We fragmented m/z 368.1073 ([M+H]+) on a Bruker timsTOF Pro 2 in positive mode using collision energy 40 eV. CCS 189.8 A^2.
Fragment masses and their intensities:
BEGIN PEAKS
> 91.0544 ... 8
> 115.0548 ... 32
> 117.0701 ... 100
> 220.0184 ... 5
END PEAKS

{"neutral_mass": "367.0991", "diagnostic_ions": "91.0544 = benzyl/tropylium", "formula": "C19H17N3O3S", "rdbe": "13", "groups": "ester; methoxy; thioether; benzene ring; pyridine; pyrimidine", "smiles": "O(C)C(=O)c1cc(C)nc2nc(SCC=Cc3ccccc3)[nH]c(=O)c12", "name": "methyl 7-methyl-4-oxo-2-[(3-phenylprop-2-en-1-yl)sulfanyl]-3H,4H-pyrido[2,3-d]pyrimidine-5-carboxylate"}
